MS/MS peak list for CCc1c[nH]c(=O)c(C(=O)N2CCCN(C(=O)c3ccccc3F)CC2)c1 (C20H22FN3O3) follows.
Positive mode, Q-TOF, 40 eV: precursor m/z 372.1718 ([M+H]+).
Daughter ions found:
strong (>30%): 109.0653 122.0593 [C7H8NO+] 123.0256 [C7H4FO+] 150.0570 223.1246 [C12H16FN2O+]
